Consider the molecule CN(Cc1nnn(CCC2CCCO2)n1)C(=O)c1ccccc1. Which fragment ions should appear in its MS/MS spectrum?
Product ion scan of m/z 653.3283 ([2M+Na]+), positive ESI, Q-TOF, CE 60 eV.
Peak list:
Tall [above 30% of base peak]: 310.1535	338.1596 [C16H21N5NaO2+]	183.0664
Medium [5-30%]: 182.0588	197.0692	170.0590
Short [below 5%]: 118.0659 [C8H8N+]	268.1443	136.0746 [C8H10NO+]
CCS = 249.1
